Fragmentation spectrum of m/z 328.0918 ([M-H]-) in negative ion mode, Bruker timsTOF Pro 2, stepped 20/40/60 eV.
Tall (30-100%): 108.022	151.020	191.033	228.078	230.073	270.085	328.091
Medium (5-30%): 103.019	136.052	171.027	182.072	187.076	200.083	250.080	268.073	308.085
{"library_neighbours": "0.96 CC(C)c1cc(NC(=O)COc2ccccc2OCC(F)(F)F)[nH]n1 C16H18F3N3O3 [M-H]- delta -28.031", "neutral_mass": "329.0987", "formula": "C14H14F3N3O3", "fragments": "308.085 C14H12F2N3O3-, 270.085 C12H11F3N3O-, 250.080 C12H10F2N3O-, 228.078 C12H10N3O2-, 191.033 C8H6F3O2-, 171.027 C8H5F2O2-, 151.020 C8H4FO2-, 136.052 C6H6N3O-", "smiles": "[nH]1nc(C)cc1NC(=O)COc1ccccc1OCC(F)(F)F"}
